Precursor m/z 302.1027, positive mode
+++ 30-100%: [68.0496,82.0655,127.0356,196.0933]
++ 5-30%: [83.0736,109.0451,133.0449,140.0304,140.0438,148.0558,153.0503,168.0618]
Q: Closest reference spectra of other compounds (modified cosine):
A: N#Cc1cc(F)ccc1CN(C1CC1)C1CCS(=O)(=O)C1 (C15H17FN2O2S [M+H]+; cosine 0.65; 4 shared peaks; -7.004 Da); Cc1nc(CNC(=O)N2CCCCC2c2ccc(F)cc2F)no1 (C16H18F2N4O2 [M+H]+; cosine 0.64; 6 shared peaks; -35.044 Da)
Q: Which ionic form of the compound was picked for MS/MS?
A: [M+H]+
Q: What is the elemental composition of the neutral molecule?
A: C14H17F2NO2S
Q: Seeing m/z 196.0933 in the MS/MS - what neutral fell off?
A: C3H6O2S
Q: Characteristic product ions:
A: 109.0451 = fluorobenzyl
Q: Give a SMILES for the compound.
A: O=S(=O)(C1CC1)N1CCC(c2c(F)cccc2F)CC1
Q: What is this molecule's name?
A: 1-(cyclopropanesulfonyl)-4-(2,6-difluorophenyl)piperidine
Q: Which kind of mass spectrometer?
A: Bruker timsTOF Pro 2
Q: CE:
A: 60 eV
Q: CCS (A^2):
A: 164.7
